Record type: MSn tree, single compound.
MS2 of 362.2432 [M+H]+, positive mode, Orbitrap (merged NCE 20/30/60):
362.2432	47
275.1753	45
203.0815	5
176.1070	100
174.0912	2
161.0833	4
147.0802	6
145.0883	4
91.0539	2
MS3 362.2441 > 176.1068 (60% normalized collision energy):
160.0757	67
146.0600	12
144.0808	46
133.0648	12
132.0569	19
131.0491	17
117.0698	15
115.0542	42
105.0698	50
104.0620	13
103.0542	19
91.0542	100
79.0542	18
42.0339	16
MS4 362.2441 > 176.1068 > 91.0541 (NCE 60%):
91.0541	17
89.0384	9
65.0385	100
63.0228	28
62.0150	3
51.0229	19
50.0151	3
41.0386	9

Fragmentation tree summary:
C20H32N3O3+ -(C9H18N2O2)-> C11H14NO+ -(C4H7NO)-> C7H7+
Formula	C20H31N3O3
Smiles	CC(C)(CNC(=O)CN1CCc2c(cccc2OC)C1)N1CCOCC1
